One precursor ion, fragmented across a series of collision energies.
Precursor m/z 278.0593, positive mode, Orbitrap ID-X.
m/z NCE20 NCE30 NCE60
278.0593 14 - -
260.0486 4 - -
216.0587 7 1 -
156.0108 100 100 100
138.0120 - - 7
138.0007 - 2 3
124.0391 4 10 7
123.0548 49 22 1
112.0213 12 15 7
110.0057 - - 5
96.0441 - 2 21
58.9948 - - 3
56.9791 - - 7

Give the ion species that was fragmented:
[M+H]+
Determine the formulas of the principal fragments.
156.0108 C6H6NO2S+; 123.0548 C6H7N2O+; 112.0213 C5H6NS+
Which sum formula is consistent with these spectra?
C12H11N3O3S
Report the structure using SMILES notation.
O=C(O)c1csc(CCNC(=O)c2ccccn2)n1
